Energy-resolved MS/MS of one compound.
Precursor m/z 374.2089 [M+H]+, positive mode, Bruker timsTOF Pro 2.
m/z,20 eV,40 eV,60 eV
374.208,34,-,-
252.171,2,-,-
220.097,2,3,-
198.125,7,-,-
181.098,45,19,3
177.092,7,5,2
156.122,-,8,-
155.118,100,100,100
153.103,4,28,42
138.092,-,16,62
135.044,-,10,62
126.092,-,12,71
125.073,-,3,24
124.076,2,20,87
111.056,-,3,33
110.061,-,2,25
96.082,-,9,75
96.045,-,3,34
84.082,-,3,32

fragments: 181.098 C9H13N2O2+; 155.118 C8H15N2O+; 153.103 C8H13N2O+; 138.092 C8H12NO+; 135.044 C8H7O2+; 126.092 C7H12NO+; 125.073 C6H9N2O+; 124.076 C7H10NO+
formula: C20H27N3O4
smiles: CN1CC2C(CCCN2C(=O)NCC(C)(C)c2ccc3c(c2)OCO3)C1=O
